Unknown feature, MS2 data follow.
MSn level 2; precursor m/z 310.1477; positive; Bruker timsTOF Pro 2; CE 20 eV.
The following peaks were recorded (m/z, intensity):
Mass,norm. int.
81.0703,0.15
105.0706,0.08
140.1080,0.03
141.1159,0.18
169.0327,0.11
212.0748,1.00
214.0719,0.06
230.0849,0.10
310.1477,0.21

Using [M+H]+, the arithmetic 310.1477 - 1.0073 gives 309.1404 Da for M.
Accurate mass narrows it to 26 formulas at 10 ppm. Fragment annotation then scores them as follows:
C16H23NO3S +1.8 ppm, 96%
C11H24ClN5OS +4.6 ppm, 92%
C10H24N5O2PS +5.1 ppm, 96%
C13H21F2NO5 +5.3 ppm, 92%
C9H20FN7O2S +6.8 ppm, 96%
Coverage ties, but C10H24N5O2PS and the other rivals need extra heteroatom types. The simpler C16H23NO3S is right (+1.8 ppm; RDBE 6).
Identify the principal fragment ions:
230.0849 C10H16NO3S+, loss of C6H8
212.0748 C10H14NO2S+, loss of C6H10O
169.0327 C8H9O2S+, loss of C8H15NO
141.1159 C8H15NO+, loss of C8H9O2S
140.1080 C8H14NO+, loss of C8H10O2S
105.0706 C8H9+, loss of C8H15NO3S
81.0703 C6H9+, loss of C10H15NO3S
Q: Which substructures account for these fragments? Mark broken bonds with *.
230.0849 *OCCN(*)S(=O)(=O)c1cccc(CC)c1
212.0748 *CCN(*)S(=O)(=O)c1cccc(CC)c1
169.0327 *S(=O)(=O)c1cccc(CC)c1
141.1159 *N1CCOC2CCCCC21
These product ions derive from CCc1cccc(S(=O)(=O)N2CCOC3CCCCC32)c1, molecular formula C16H23NO3S.
